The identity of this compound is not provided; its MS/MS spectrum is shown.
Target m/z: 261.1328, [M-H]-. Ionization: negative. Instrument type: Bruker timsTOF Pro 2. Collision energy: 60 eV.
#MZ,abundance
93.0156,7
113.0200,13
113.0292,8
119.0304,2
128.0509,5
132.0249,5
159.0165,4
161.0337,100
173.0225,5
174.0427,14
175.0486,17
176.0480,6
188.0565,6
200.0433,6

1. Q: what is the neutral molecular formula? C11H17F3N4
2. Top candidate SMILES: c1c(C2CCCN(CCN)C2)n[nH]c1C(F)(F)F
